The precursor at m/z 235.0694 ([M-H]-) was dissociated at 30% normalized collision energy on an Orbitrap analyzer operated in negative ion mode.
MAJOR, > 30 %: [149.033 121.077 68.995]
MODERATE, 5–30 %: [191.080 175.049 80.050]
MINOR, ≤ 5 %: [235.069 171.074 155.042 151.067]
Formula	C9H11F3N2O2
Smiles	Cc1cn(C(C)(C)C(=O)O)nc1C(F)(F)F
